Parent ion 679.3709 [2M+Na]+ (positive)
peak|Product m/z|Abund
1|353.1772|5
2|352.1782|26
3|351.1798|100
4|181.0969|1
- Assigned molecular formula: C18H24N4O2
- SMILES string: CCC(C)NC(=O)c1ccc(NCc2nnc(C3CC3)o2)c(C)c1
- Which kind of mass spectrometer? Bruker timsTOF Pro 2
- Energy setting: stepped 20/40/60 eV
- Collision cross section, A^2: 264.2
